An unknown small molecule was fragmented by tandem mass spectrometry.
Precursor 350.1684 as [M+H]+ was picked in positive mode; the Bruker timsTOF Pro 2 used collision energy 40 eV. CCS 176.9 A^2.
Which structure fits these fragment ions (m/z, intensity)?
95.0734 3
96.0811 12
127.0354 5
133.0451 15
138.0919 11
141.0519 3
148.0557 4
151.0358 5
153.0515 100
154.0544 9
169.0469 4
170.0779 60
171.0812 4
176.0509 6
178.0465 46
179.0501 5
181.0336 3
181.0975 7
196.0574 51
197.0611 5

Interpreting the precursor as [M+H]+ gives M = 350.1684 - 1.0073, i.e. 349.1611 Da.
Within 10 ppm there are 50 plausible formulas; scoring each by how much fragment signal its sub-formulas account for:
C13H19N9O3 +0.1 ppm, 96%
C13H27N5O2S2 +1.5 ppm, 90%
C18H21F2N3O2 +2.7 ppm, 100%
C15H28ClN3O2S +5.9 ppm, 88%
C14H28N3O3PS +6.4 ppm, 90%
Second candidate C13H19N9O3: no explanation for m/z 148.0557. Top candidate C18H21F2N3O2: C9H7FN+.
Scoring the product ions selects C18H21F2N3O2 (mass error +2.7 ppm, RDBE 9).
Fragments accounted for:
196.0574 C10H8F2NO+, loss of C8H14N2O
181.0975 C9H13N2O2+, loss of C9H9F2N
178.0465 C10H6F2N+, loss of C8H16N2O2
176.0509 C10H7FNO+, loss of C8H15FN2O
170.0779 C9H10F2N+, loss of C9H12N2O2
153.0515 C9H7F2+, loss of C9H15N3O2
133.0451 C9H6F+, loss of C9H16FN3O2
127.0354 C7H5F2+, loss of C11H17N3O2
96.0811 C6H10N+, loss of C12H12F2N2O2
The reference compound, Cc1noc(C)c1CC(C)NC(=O)N1CCc2c(F)ccc(F)c2C1, has the formula C18H21F2N3O2.
